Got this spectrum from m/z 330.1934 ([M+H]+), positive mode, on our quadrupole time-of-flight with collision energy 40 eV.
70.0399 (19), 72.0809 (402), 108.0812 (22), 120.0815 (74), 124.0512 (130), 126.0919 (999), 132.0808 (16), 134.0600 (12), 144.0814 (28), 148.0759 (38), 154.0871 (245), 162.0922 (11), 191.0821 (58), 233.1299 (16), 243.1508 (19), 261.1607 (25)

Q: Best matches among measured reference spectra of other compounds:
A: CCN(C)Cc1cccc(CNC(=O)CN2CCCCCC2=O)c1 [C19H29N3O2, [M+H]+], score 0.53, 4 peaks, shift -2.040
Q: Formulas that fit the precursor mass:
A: C15H28N3O3P (-2.1 ppm), C17H23N5O2 (+2.9 ppm), C14H27ClF3N3 (+4.7 ppm); 25 CHNOPSFCl formulas within 10 ppm
Q: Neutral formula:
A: C17H23N5O2
Q: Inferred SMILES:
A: n1cncn1CCC(=O)N(CCC)CC(=O)Nc1ccccc1C
Q: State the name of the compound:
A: N-{[(2-methylphenyl)carbamoyl]methyl}-N-propyl-3-(1H-1,2,4-triazol-1-yl)propanamide
